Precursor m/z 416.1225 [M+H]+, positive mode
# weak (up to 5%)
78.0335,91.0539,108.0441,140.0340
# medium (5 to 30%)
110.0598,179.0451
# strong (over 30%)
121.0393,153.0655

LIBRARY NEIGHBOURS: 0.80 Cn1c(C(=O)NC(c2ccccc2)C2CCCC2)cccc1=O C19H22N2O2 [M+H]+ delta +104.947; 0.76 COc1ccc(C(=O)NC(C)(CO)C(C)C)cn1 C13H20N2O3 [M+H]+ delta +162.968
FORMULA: C21H16F3N3O3
NAME: S1P1 Agonist III
SMILES: COc1ccncc1C(=O)NC(=O)Nc1ccc(-c2ccccc2)c(C(F)(F)F)c1
INSTRUMENT: Orbitrap ID-X
COLLISION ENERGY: stepped or merged NCE 20/30/60
